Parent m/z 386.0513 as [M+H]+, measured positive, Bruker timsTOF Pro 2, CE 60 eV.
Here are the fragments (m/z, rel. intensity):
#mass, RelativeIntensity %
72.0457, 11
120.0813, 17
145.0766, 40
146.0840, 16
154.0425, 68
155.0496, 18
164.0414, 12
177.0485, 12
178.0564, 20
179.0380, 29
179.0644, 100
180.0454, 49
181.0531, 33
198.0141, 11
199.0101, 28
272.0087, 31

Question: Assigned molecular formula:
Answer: C14H16ClN5O2S2
Question: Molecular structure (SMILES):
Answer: Cc1cc(C)c(Nc2nnc(SCCC(=O)NC(N)=O)s2)c(Cl)c1
Question: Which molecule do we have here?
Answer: [3-({5-[(2-chloro-4,6-dimethylphenyl)amino]-1,3,4-thiadiazol-2-yl}sulfanyl)propanoyl]urea
